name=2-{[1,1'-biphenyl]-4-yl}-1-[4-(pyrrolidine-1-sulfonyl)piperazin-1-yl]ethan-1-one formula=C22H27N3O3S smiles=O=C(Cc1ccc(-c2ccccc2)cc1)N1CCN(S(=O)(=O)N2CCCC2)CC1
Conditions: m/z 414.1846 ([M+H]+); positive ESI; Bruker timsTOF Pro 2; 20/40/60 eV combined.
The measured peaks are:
'72.0811','12'
'83.0607','3'
'85.0765','6'
'149.0384','19'
'152.0625','6'
'165.0706','6'
'167.0861','100'
'220.1121','46'
'222.1088','3'
'414.1856','34'
